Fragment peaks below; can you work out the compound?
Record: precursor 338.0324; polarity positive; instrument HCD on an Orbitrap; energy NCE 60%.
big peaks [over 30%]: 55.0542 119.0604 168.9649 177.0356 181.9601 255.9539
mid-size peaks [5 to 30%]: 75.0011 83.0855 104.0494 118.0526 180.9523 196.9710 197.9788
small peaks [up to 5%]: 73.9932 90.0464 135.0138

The [M+H]+ assignment implies a neutral mass of 338.0324 - 1.0073 = 337.0251 Da.
Elemental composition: C14H16BrN3S, +0.9 ppm, RDBE 8.
Here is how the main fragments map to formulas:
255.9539 C8H7BrN3S+, loss of C6H10
177.0356 C8H7N3S+, loss of C6H10Br
83.0855 C6H11+, loss of C8H6BrN3S
55.0542 C4H7+, loss of C10H10BrN3S
Parts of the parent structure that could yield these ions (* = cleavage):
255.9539 *n1c(-c2ccccc2Br)n[nH]c1=S
177.0356 *c1ccccc1-c1n[nH]c(=S)n1*
83.0855 *C1CCCCC1
Result: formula C14H16BrN3S, SMILES c1(Br)ccccc1-c1n[nH]c(=S)n1C1CCCCC1
